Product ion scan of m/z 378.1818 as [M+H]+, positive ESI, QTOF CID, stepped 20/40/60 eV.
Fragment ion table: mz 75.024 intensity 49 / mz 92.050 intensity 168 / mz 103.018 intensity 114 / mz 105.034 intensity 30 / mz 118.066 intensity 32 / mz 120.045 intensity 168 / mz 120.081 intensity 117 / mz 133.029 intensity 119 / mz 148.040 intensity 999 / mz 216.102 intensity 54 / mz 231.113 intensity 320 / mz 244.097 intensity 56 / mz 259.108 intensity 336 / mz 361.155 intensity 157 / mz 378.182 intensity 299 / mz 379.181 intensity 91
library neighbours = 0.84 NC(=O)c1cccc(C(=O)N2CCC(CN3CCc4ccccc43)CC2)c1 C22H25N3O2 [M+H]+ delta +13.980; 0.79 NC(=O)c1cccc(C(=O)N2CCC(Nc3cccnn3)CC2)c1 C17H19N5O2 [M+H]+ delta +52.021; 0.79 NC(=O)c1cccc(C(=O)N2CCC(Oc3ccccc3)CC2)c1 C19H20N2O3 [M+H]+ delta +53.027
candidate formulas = C22H23N3O3 (+1.5 ppm), C15H20FN9O2 (+5.6 ppm), C14H30F3N3OS2 (-9.9 ppm); 75 CHNOPSFCl formulas within 10 ppm
formula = C22H23N3O3
fragments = 259.108 C14H15N2O3+; 231.113 C13H15N2O2+; 148.040 C8H6NO2+; 120.045 C7H6NO+; 92.050 C6H6N+
rdbe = 13
groups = amide; benzene ring; piperidine
smiles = NC(=O)c1cccc(C(=O)N2CCC(C(=O)N3CCc4ccccc43)CC2)c1
